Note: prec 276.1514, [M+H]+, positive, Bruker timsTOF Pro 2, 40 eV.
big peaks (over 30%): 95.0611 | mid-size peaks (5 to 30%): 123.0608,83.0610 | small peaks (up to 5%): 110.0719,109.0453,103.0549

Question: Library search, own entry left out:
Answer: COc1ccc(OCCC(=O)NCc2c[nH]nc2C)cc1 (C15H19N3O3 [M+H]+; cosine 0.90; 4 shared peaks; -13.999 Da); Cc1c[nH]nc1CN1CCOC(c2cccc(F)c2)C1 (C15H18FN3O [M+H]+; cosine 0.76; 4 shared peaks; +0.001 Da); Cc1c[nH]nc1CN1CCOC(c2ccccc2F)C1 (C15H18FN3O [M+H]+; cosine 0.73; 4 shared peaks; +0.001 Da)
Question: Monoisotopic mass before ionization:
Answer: 275.1434
Question: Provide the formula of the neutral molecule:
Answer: C15H18FN3O
Question: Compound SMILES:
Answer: c1cnn(C)c1CNC(=O)CC(C)c1ccc(F)cc1
Question: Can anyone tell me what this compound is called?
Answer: 3-(4-fluorophenyl)-N-[(1-methyl-1H-pyrazol-5-yl)methyl]butanamide
